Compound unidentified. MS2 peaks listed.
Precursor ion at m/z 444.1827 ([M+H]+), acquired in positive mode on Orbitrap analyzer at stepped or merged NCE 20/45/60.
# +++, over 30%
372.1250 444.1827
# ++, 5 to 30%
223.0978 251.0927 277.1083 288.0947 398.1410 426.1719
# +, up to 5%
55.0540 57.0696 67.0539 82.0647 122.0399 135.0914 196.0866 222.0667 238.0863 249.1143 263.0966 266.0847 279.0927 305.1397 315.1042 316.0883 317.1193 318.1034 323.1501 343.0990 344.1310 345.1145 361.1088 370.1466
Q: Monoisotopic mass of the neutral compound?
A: 443.1758
Q: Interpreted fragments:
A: 426.1719 C25H21FN5O+; 398.1410 C23H17FN5O+; 372.1250 C21H15FN5O+; 343.0990 C20H12FN4O+; 305.1397 C18H17N4O+; 277.1083 C16H13N4O+; 251.0927 C14H11N4O+; 223.0978 C13H11N4+
Q: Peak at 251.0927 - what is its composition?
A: C14H11N4O+
Q: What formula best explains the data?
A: C25H22FN5O2
Q: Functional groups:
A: lactam, alcohol, aniline nitrogen, benzene ring, piperidine, pyrazole, pyrimidine
Q: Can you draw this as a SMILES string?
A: C1(=O)Cc2cc(-c3c(-c4ccc(F)cc4)nn4c(N5CCC(O)CC5)nccc34)ccc2N1
